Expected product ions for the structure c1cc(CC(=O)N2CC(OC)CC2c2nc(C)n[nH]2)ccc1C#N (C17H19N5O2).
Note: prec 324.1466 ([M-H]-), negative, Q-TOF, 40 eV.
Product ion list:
TALL [over 30%]: m/z 181.109 [C8H13N4O-] 142.030 [C9H4NO-] 149.083 [C7H9N4-]
MEDIUM [5 to 30%]: m/z 164.071
SHORT [up to 5%]: m/z 107.036 [C4H3N4-] 82.041 [C3H4N3-] 133.067 114.033 [C8H4N-] 147.069 [C7H7N4-] 116.050 [C8H6N-]
CCS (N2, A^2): 187.7
